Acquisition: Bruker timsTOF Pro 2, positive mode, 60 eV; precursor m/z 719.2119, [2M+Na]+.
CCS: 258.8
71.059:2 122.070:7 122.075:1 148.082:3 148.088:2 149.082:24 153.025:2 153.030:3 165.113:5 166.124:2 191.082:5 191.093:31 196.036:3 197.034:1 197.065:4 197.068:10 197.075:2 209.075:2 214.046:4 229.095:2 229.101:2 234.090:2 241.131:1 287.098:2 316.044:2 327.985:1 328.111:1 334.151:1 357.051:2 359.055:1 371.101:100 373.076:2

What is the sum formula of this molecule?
C20H16N2O4
Structure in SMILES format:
O=C(Cc1c[nH]c2ccccc12)NCc1c(C(=O)O)oc2ccccc12
